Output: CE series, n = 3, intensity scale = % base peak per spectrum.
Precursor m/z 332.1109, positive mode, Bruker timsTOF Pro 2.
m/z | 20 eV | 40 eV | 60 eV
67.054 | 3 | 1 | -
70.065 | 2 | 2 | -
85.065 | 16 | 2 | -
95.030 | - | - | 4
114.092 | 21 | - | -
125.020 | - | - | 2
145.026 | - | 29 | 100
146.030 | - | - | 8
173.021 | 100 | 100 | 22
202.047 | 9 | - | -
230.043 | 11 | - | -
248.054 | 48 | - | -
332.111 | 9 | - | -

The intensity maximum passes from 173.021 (C8H4F3O+) at low energy to 145.026 (C7H4F3+) at high energy.
ADDUCT	[M+H]+
FRAGMENTS	248.054 C10H9F3NO3+, 230.043 C10H7F3NO2+, 173.021 C8H4F3O+, 145.026 C7H4F3+, 114.092 C6H12NO+, 85.065 C5H9O+
FORMULA	C15H16F3NO4
SMILES	O=C(O)CN(C(=O)c1cccc(C(F)(F)F)c1)C1CCOCC1
